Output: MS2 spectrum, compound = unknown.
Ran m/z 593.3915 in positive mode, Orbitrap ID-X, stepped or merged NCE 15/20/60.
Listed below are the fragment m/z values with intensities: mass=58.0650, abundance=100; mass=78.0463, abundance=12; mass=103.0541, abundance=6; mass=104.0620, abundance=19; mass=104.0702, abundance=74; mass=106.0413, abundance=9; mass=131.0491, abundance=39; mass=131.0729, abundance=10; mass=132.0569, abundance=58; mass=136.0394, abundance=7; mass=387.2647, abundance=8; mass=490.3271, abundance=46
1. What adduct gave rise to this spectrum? [M+H]+
2. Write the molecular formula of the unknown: C31H52N4O7
3. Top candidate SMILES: CCCCCCCCCCCCCC(=O)NC(COC(=O)CN(C)C)C(OC(=O)CN(C)C)c1ccc([N+](=O)[O-])cc1
